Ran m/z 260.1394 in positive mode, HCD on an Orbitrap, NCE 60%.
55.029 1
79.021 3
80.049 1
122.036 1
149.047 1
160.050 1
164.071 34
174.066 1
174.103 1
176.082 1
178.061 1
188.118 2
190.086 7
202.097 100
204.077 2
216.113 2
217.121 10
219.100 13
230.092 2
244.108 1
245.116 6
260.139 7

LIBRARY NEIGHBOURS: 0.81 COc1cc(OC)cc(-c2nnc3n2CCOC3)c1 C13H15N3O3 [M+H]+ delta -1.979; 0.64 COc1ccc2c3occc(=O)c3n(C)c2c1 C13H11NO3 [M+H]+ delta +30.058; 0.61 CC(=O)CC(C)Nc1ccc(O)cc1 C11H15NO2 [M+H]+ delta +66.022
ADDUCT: [M+H]+
FORMULA: C14H17N3O2
FRAGMENTS: 245.116 C13H15N3O2+; 219.100 C11H13N3O2+; 202.097 C11H12N3O+
RDBE: 8
SMILES: COc1cc(OC)cc(-c2nnc3n2CCCC3)c1
